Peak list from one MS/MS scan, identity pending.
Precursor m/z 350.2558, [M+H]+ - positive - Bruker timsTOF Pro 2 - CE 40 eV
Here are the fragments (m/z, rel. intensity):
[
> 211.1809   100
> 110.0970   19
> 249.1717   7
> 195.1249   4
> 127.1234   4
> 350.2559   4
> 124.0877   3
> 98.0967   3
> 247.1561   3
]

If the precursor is [M+H]+, then M = 350.2558 - 1.0073 = 349.2485 Da.
Accurate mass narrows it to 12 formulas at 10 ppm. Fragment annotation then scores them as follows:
C18H31N5O2 +2.1 ppm, 100%
C13H32ClN9 +4.6 ppm, 98%
C16H30F3N5 +9.1 ppm, 100%
Tied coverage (C18H31N5O2 / C16H30F3N5). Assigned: C18H31N5O2 | +2.1 ppm | RDBE 6
Taking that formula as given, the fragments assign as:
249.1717 C13H21N4O+, loss of C5H11NO
211.1809 C12H23N2O+, loss of C6H9N3O
195.1249 C9H15N4O+, loss of C9H17NO
127.1234 C7H15N2+, loss of C11H17N3O2
124.0877 C6H10N3+, loss of C12H22N2O2
110.0970 C7H12N+, loss of C11H20N4O2
98.0967 C6H12N+, loss of C12H20N4O2
Conclusion: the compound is Cc1n[nH]c(C)c1NC(=O)CN1CCCC(CNC(=O)C(C)(C)C)C1, formula C18H31N5O2.
